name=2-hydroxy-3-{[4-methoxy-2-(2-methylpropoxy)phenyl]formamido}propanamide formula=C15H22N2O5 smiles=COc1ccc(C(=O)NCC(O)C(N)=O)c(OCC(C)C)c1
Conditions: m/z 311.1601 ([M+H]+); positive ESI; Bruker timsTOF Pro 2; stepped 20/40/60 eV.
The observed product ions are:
95.050  13.9% [C6H7O+]; 108.021  6.0%; 121.065  3.8% [C8H9O+]; 123.045  2.9% [C7H7O2+]; 137.060  7.5% [C8H9O2+]; 149.060  12.1% [C9H9O2+]; 151.040  100.0% [C8H7O3+]; 179.107  7.8% [C11H15O2+]; 189.092  2.5% [C12H13O2+]; 207.103  93.9% [C12H15O3+]
Ion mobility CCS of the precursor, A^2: 174.3
